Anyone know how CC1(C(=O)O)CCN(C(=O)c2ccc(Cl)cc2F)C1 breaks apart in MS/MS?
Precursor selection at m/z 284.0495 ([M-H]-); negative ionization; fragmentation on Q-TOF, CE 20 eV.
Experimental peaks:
284.049:100;128.992:94;240.059:40;108.985:3
CCS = 164.8
